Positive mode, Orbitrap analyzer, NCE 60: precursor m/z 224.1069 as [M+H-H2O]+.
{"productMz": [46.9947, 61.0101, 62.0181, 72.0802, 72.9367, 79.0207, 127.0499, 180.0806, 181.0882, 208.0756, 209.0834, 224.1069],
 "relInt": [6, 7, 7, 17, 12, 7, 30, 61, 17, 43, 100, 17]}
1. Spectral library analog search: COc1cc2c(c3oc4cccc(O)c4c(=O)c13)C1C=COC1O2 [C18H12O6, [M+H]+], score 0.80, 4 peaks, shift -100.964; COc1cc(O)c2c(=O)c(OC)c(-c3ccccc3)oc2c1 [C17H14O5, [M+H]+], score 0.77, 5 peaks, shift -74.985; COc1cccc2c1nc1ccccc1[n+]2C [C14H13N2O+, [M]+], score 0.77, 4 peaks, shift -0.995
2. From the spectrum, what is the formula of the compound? C15H15NO2
3. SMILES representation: Cc1cccc(Nc2ccccc2C(=O)O)c1C
4. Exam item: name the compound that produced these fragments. mefenamic acid
